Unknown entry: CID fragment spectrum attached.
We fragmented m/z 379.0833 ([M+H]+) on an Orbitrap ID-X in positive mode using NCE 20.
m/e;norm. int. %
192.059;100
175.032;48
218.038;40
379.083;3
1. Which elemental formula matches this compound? C17H13F3N4OS
2. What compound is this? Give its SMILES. c1(NC(=O)NCc2nccnc2-c2ccsc2)ccc(C(F)(F)F)cc1
